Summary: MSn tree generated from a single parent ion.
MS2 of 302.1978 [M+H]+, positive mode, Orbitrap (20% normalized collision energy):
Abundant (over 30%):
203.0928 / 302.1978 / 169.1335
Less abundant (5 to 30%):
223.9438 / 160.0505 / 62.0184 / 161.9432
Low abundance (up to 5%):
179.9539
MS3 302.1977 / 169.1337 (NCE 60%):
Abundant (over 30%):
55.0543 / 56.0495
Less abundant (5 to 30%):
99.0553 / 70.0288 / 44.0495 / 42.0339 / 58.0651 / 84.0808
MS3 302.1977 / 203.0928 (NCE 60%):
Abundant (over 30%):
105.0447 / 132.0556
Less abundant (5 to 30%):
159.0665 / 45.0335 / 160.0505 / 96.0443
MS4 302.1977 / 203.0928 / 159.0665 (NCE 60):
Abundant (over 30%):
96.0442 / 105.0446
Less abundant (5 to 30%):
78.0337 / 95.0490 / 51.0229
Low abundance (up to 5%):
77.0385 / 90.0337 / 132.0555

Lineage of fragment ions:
C16H24N5O+, minus C7H7N3 gives C9H17N2O+
C16H24N5O+, minus C6H13N gives C10H11N4O+, minus C2H4O gives C8H7N4+
{"formula": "C16H23N5O", "smiles": "CC1CCCN(CCNC(=O)c2c(N)nn3ccccc23)C1"}
